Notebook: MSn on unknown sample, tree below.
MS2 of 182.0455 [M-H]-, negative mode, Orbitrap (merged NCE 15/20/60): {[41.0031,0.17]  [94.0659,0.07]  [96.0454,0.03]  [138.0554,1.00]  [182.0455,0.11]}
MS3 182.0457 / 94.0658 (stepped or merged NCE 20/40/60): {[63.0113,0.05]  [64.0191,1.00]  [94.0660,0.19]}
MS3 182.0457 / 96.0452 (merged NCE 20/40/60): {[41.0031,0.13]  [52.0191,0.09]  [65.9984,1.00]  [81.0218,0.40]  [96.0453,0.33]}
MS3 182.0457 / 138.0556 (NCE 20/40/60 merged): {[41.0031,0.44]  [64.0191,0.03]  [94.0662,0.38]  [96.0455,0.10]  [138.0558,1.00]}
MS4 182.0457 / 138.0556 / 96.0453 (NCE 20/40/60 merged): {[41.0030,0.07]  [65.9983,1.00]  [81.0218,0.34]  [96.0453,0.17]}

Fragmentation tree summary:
C8H8NO4-, minus C2O4 gives C6H8N-
C8H8NO4-, minus C3H2O3 gives C5H6NO-
C8H8NO4-, minus CO2 gives C7H8NO2-, minus C2H2O gives C5H6NO-
{"formula": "C8H9NO4", "smiles": "Cc1cc(O)cc(=O)n1CC(=O)O"}
